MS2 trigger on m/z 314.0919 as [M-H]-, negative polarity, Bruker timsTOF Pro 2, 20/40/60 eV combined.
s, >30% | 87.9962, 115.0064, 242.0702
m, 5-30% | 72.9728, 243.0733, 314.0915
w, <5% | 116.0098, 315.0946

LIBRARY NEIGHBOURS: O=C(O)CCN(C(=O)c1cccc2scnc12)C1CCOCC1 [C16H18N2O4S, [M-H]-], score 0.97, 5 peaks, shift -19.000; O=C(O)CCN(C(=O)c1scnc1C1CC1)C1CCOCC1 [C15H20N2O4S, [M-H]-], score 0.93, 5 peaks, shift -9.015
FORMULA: C13H18ClN3O4
FRAGMENTS: 242.0702 C10H13ClN3O2-, 115.0064 C4H4ClN2-
GROUPS: carboxylic acid; amide; pyrazole; aryl chloride
SMILES: O=C(O)CCN(CC1CCCO1)C(=O)c1c(Cl)cnn1C
